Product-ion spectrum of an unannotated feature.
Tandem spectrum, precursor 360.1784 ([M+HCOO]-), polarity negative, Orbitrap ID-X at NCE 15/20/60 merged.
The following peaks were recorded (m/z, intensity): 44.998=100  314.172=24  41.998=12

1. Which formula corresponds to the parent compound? C15H21N7O
2. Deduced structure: CN(Cc1nnc2n1CCNC2=O)c1ccnc(C(C)(C)C)n1
